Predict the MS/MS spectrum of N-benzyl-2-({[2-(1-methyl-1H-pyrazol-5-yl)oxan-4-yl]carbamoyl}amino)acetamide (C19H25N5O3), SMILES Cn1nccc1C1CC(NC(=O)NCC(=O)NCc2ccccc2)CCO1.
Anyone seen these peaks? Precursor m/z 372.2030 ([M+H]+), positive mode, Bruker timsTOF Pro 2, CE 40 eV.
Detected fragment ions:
1) x 74.060, y 5
2) x 83.049, y 3
3) x 83.061, y 3
4) x 91.054, y 100
5) x 95.060, y 3
6) x 106.065, y 3
7) x 108.081, y 10
8) x 109.076, y 16
9) x 120.081, y 11
10) x 121.076, y 21
11) x 126.055, y 3
12) x 132.069, y 2
13) x 135.092, y 9
14) x 137.107, y 2
15) x 147.092, y 9
16) x 165.103, y 29
17) x 208.109, y 58
CCS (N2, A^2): 181.0
